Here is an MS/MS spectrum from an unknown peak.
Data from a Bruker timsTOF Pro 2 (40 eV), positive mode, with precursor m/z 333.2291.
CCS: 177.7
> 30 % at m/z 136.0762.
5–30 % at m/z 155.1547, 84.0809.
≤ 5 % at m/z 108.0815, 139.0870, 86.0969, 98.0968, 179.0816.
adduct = [M+H]+
formula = C18H28N4O2
rdbe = 7
smiles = Cc1ccc(CNC(=O)N2CCN(C3CC3)CC(C)C2)c(=O)n1C
name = 4-cyclopropyl-N-[(1,6-dimethyl-2-oxo-1,2-dihydropyridin-3-yl)methyl]-6-methyl-1,4-diazepane-1-carboxamide
